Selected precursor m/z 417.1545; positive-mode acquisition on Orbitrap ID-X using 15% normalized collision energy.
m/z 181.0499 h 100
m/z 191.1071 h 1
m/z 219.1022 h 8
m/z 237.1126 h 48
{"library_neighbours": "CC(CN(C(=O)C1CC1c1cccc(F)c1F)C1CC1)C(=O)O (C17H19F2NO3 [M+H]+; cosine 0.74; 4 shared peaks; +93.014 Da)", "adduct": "[M+H]+", "neutral_mass": "416.1471", "formula": "C22H24O8", "fragments": "237.1126 C13H17O4+; 219.1022 C13H15O3+; 181.0499 C9H9O4+", "class": "Azaphilones", "smiles": "CC=CC1=CC2=C(CO1)C(=O)C(C)(O)C(OC(=O)c1c(O)cc(OC)c(O)c1C)C2"}
